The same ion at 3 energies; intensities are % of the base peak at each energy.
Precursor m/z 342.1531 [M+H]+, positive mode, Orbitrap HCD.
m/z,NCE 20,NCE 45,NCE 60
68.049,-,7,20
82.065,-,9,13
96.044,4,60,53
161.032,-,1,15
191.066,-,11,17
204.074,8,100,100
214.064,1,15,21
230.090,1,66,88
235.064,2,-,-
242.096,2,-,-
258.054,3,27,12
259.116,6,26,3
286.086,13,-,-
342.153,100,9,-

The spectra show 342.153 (C15H19F3N5O+) as the strongest signal at low energy, with 204.074 (C8H9F3N3+) taking its place at high energy.
1. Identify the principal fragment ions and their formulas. 259.116 C11H14F3N4+, 230.090 C10H11F3N3+, 204.074 C8H9F3N3+, 161.032 C6H4F3N2+, 96.044 C5H6NO+, 82.065 C5H8N+, 68.049 C4H6N+
2. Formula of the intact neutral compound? C15H18F3N5O
3. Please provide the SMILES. Cc1cc(CN2CCN(c3cc(C(F)(F)F)nc(C)n3)CC2)on1
